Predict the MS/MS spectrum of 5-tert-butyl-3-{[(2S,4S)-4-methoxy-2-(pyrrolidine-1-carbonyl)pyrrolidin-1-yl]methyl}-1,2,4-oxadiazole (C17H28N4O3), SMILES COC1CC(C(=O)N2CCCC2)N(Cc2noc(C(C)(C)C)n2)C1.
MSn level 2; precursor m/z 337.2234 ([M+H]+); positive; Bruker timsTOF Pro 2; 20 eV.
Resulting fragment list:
84.0813;16 (C5H10N+)
114.0920;3 (C6H12NO+)
206.1298;2 (C11H16N3O+)
211.1448;39 (C11H19N2O2+)
238.1555;100 (C12H20N3O2+)
337.2236;75 (C17H29N4O3+)
